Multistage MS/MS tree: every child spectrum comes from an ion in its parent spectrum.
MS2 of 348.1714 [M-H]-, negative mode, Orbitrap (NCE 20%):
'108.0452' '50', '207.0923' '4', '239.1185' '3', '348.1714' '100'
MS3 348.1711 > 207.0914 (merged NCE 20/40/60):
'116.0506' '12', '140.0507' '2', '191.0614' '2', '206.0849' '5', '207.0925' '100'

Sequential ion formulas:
C21H22N3O2- -(C7H11NO2)-> C14H11N2-
Q: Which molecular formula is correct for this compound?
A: C21H23N3O2
Q: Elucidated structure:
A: Cc1cc(OCC2CCN(C(=O)c3cc4ccccc4[nH]3)CC2)ccn1
